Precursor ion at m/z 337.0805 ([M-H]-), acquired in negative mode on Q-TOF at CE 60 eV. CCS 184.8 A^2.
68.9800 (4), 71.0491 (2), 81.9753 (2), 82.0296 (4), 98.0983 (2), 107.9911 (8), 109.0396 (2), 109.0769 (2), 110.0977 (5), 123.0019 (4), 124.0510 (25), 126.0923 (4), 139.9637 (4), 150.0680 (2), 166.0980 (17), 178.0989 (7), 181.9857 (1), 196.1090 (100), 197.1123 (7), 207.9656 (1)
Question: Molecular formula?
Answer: C14H18N4O2S2
Question: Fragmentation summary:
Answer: 126.0923 C7H12NO-; 110.0977 C7H12N-; 82.0296 C4H4NO-
Question: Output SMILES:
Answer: CCC1(C)CN(C(=O)Nc2nnc(-c3ccsc3)s2)CCO1
Question: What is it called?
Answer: 2-ethyl-2-methyl-N-[5-(thiophen-3-yl)-1,3,4-thiadiazol-2-yl]morpholine-4-carboxamide
